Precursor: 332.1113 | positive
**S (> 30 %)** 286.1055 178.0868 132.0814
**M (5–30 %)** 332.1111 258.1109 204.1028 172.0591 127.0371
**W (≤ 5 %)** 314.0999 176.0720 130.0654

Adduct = [M+H]+
Formula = C15H16F3NO4
Precursor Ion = C15H17F3NO4+
Neutral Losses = CH2O2 (formic acid (or H2O + CO)) to 286.1055
Rdbe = 7
Smiles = CC(OCC(F)(F)F)C(=O)N1Cc2ccccc2CC1C(=O)O
Instrument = Bruker timsTOF Pro 2
Collision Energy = 20 eV
Ccs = 166.6
